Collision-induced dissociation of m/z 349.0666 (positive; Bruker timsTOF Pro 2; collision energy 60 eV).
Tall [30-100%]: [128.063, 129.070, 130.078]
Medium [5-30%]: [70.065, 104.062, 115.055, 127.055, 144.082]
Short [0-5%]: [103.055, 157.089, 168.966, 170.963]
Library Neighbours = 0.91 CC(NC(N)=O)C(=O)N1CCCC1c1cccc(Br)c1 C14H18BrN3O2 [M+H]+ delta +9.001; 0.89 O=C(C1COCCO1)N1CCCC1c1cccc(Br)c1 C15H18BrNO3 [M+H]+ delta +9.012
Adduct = [M+H]+
Formula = C15H17BrN4O
Fragments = 144.082 C10H10N+; 130.078 C10H10+; 129.070 C10H9+; 128.063 C10H8+; 127.055 C10H7+; 115.055 C9H7+; 104.062 C8H8+; 70.065 C4H8N+
Diagnostic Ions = 70.065 = pyrrolinium (proline/pyrrolidine immonium)
Smiles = C1CC(c2cccc(Br)c2)N(C(=O)C(C)n2cncn2)C1
Name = 1-[2-(3-bromophenyl)pyrrolidin-1-yl]-2-(1H-1,2,4-triazol-1-yl)propan-1-one
